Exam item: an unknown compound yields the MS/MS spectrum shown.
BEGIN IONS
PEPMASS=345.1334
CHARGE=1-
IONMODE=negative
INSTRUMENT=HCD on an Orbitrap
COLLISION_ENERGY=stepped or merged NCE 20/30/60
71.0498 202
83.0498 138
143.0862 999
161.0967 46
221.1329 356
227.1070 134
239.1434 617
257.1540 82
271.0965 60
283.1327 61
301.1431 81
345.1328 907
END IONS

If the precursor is [M-H]-, then M = 345.1334 + 1.0073 = 346.1407 Da.
Of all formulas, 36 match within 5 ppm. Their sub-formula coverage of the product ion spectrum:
C9H20F2N6O6 -1.6 ppm, 100%
C19H22O6 -2.8 ppm, 100%
C10H24FN4O6P -3.1 ppm, 100%
Candidate C19H22O6 preferred (-2.8 ppm, RDBE 9); candidates such as C9H20F2N6O6 achieve the same coverage only with more heteroatom kinds.
Top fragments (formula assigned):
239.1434 C17H19O-, loss of C2H2O5
221.1329 C17H17-, loss of C2H4O6
143.0862 C11H11-, loss of C8H10O6
83.0498 C5H7O-, loss of C14H14O5
71.0498 C4H7O-, loss of C15H14O5
In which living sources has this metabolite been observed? Prunus persica, Prunus davidiana, among others
Matched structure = Gibberellins, C19H22O6, C=C1CC23CC1(O)CCC2C12C=CC(O)C(C)(C(=O)O1)C2C3C(=O)O
